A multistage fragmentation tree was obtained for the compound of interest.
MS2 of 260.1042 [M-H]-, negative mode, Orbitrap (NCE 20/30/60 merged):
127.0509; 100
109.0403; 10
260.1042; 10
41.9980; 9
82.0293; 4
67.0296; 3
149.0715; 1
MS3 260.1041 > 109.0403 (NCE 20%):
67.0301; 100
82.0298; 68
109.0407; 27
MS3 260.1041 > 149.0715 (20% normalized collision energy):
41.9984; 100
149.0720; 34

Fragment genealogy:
C13H14N3O3- -(C8H9NO2)-> C5H5N2O-
C13H14N3O3- -(C5H5NO2)-> C8H9N2O-
formula: C13H15N3O3
smiles: O=C1CCC(NC(=O)CCc2cccnc2)C(=O)N1
